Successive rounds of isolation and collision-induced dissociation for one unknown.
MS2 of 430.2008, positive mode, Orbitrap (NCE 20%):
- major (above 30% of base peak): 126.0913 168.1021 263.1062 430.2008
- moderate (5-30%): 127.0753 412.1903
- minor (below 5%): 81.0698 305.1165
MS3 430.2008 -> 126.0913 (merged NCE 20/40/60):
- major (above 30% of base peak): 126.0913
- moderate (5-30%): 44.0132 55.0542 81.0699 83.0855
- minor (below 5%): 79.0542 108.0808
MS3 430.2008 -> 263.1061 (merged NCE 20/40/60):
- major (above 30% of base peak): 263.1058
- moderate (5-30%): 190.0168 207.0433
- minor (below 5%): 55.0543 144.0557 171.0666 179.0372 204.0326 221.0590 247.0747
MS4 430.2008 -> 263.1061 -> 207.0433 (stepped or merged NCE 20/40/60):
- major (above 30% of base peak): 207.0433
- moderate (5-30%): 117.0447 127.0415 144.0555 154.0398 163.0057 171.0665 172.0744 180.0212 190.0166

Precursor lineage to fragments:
C22H29ClN5O2+ -(C15H17ClN4O)-> C7H12NO+
C22H29ClN5O2+ -(C9H13NO2)-> C13H16ClN4+ -(C4H8)-> C9H8ClN4+
adduct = [M+H]+
formula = C22H28ClN5O2
smiles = CC(=O)NC1CCCC(C(=O)Nc2cc(-c3cnn4c3CC(C)(C)C4)c(Cl)cn2)C1
